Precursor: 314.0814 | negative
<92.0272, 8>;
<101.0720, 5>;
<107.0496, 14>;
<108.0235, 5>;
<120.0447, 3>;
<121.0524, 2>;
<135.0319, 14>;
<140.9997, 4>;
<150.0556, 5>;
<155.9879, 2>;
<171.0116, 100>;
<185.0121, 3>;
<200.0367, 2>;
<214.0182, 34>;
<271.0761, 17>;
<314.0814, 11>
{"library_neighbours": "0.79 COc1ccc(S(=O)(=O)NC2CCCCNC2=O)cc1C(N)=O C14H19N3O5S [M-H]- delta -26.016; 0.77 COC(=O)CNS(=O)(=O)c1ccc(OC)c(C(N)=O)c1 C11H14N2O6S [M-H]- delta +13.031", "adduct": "[M-H]-", "formula": "C12H17N3O5S", "fragments": "271.0761 C11H15N2O4S-, 214.0182 C8H8NO4S-, 171.0116 C7H7O3S-, 150.0556 C8H8NO2-, 107.0496 C7H7O-, 101.0720 C4H9N2O-", "smiles": "CNC(=O)CN(C)S(=O)(=O)c1ccc(OC)c(C(N)=O)c1", "instrument": "Bruker timsTOF Pro 2", "collision_energy": "stepped 20/40/60 eV", "ccs": "164.1"}
